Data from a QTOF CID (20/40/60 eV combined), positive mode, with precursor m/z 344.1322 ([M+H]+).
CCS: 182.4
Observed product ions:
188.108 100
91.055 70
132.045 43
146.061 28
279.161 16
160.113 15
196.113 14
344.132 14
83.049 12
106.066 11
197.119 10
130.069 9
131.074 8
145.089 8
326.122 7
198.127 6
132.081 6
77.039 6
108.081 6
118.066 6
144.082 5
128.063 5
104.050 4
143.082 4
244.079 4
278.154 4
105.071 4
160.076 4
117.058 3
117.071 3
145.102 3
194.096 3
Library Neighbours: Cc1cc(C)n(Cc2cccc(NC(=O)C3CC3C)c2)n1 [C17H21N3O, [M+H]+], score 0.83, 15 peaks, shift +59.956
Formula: C19H21NO3S
Fragments: 188.108 C12H14NO+; 160.113 C11H14N+; 146.061 C9H8NO+; 132.045 C8H6NO+; 91.055 C7H7+
Smiles: CC1CC1C(=O)Nc1cccc(CS(=O)(=O)Cc2ccccc2)c1
Name: 2-methyl-N-[3-(phenylmethanesulfonylmethyl)phenyl]cyclopropane-1-carboxamide
